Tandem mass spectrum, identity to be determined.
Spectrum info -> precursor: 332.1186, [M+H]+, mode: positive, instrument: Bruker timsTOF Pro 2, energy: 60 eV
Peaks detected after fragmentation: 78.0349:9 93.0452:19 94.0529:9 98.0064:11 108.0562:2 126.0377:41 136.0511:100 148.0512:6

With [M+H]+ as the ion type, we get M = 332.1186 - 1.0073 = 331.1113.
Mass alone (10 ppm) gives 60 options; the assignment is C15H17N5O2S, error +3.1 ppm, RDBE 10.
Fragment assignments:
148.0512 C7H6N3O+, loss of C8H12N2OS
136.0511 C6H6N3O+, loss of C9H12N2OS
126.0377 C6H8NS+, loss of C9H10N4O2
98.0064 C4H4NS+, loss of C11H14N4O2
78.0349 C5H4N+, loss of C10H14N4O2S
Fragment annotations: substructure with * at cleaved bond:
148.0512 *Cn1nc2ccccn2c1=O
136.0511 *n1nc2ccccn2c1=O
126.0377 *CCCc1nccs1
98.0064 *Cc1nccs1
In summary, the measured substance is O=C(CCn1nc2ccccn2c1=O)NCCCc1nccs1, of composition C15H17N5O2S.
